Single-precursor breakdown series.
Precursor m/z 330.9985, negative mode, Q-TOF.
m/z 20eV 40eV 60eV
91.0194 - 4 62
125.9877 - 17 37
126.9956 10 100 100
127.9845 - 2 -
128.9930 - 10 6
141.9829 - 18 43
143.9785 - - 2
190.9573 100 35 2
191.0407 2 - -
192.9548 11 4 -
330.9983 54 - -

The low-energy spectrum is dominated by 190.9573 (C6H4ClO3S-), the high-energy spectrum by 126.9956 (C6H4ClO-).
Adduct	[M-H]-
Fragments	190.9573 C6H4ClO3S-, 126.9956 C6H4ClO-, 125.9877 C6H3ClO-, 91.0194 C6H3O-
Formula	C12H13ClN2O3S2
Smiles	Cc1ncsc1CN(C)S(=O)(=O)c1cccc(Cl)c1O
